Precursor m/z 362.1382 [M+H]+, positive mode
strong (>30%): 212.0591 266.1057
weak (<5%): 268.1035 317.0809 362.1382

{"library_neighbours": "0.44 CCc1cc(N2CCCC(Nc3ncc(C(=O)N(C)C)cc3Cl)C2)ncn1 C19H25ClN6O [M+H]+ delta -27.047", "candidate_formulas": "C9H22Cl2FN9O (+0.2 ppm), C17H20ClN5O2 (+1.0 ppm), C15H19ClF3N5 (+7.8 ppm), C20H16FN5O (-8.2 ppm); 83 CHNOPSFCl formulas within 10 ppm", "formula": "C17H20ClN5O2", "smiles": "CN(C)C(=O)c1cnc(N2CCC(Oc3cnccn3)CC2)c(Cl)c1", "instrument": "Bruker timsTOF Pro 2", "collision_energy": "20 eV", "ccs": "174.8"}
